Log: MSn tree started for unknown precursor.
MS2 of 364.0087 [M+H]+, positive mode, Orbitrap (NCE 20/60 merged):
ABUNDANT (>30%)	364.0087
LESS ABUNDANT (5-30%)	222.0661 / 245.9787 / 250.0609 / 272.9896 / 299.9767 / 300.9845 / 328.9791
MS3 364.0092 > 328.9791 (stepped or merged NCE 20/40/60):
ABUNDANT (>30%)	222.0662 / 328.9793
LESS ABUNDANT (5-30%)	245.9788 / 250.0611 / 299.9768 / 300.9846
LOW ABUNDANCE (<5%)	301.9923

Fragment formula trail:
C15H12BrFN3O2+ -(CH4F)-> C14H8BrN3O2+
{"formula": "C15H11BrFN3O2", "smiles": "n1cnc2cc(O)c(OC)cc2c1Nc1ccc(Br)cc1F"}
